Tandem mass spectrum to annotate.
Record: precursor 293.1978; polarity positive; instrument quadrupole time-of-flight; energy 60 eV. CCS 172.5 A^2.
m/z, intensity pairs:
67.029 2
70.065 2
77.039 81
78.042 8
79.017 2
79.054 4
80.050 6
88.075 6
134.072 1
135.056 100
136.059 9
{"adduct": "[M+H]+", "neutral_mass": "292.1899", "precursor_ion": "C15H25N4O2+", "fragments": "135.056 C7H7N2O+; 88.075 C4H10NO+; 80.050 C5H6N+", "formula": "C15H24N4O2", "rdbe": "6", "groups": "amide, tertiary amine, morpholine, pyrazole", "smiles": "C1COCCN1C(C)(C)CNC(=O)c1cc(C2CC2)[nH]n1"}
